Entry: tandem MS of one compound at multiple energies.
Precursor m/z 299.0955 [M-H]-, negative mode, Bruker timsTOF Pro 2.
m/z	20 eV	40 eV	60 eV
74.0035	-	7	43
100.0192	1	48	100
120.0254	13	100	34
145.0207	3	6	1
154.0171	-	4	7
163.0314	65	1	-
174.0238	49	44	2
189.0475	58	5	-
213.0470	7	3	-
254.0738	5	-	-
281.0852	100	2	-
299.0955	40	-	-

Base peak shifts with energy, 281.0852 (C15H10FN4O-) first, then 100.0192 (C7H2N-) at the top of the ramp.
{"formula": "C15H13FN4O2", "smiles": "N#Cc1cc(C(=O)NC2CC(O)C2n2cccn2)ccc1F"}
